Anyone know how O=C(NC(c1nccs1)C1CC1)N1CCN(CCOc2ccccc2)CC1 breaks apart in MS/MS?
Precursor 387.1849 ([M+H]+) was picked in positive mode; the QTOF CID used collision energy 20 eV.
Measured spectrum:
strong (>30%): 207.150
medium (5-30%): 138.038 181.044
